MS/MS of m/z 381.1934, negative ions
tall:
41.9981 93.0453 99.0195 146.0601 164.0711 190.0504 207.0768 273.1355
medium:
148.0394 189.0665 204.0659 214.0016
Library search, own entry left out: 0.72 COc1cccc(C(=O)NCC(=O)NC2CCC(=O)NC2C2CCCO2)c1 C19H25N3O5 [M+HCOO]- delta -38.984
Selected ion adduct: [M-H]-
Elemental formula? C21H26N4O3
For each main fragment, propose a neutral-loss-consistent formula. 273.1355 C14H17N4O2-, 207.0768 C10H11N2O3-, 204.0659 C11H10NO3-, 190.0504 C10H8NO3-, 164.0711 C9H10NO2-, 99.0195 C3H3N2O2-, 93.0453 C5H5N2-, 41.9981 CNO-
Ring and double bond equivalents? 11
Report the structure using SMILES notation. COc1cccc(C(=O)NCC(=O)NCC2CCN(c3ccncc3)CC2)c1
Which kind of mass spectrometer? Orbitrap ID-X
CE: NCE 45%
